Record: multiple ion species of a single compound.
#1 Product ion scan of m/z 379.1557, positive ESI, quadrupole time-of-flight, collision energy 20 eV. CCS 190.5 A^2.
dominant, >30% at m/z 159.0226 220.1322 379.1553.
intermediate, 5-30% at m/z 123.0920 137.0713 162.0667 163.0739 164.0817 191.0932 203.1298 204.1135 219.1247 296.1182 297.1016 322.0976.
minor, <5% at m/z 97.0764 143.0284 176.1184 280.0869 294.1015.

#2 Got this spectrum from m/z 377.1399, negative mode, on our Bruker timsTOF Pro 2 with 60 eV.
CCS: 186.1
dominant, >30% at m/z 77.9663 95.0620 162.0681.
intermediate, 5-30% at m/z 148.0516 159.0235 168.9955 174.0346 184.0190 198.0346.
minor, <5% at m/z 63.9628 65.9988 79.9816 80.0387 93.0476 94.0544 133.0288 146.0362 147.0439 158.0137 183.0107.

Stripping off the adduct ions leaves 378.1484 from 379.1557 as [M+H]+; 378.1472 from 377.1399 as [M-H]-.
What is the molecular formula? C16H22N6O3S
What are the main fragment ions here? from the [M-H]- precursor, 174.0346 C5H8N3O2S-; 162.0681 C8H8N3O-; 159.0235 C5H7N2O2S-; 95.0620 C5H7N2-; 77.9663 NO2S-
Compound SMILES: Cc1c(S(=O)(=O)NC2CC(=O)N(C3CC3)C2c2ccnn2C)cnn1C
